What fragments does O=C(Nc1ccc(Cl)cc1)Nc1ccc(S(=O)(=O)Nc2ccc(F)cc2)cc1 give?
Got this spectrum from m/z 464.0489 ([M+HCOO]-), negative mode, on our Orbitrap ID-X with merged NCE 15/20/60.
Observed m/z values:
79.957 7
91.042 4
107.037 19
109.033 31
110.041 4
155.004 39
172.994 40
201.082 7
227.062 4
265.044 100
291.024 9
418.042 54
